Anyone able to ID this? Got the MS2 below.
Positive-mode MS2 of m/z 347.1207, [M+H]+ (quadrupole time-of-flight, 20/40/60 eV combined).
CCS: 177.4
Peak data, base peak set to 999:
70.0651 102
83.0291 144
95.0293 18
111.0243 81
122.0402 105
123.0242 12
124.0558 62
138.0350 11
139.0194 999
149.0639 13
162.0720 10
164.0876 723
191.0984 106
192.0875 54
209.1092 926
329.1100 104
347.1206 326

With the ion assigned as [M+H]+, the free molecule has mass 347.1207 - 1.0073 = 346.1134.
Of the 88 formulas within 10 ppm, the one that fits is C18H16F2N2O3 (+1.5 ppm, RDBE 11).
MS2 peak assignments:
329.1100 C18H15F2N2O2+, loss of water (H2O)
191.0984 C11H12FN2+, loss of C7H5FO3
139.0194 C7H4FO2+, loss of C11H13FN2O
122.0402 C7H5FN+, loss of C11H12FNO3
83.0291 C5H4F+, loss of C13H13FN2O3
Everything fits O=C(NC1CCCN(c2ccccc2F)C1=O)c1ccc(O)cc1F, a C18H16F2N2O3 molecule.
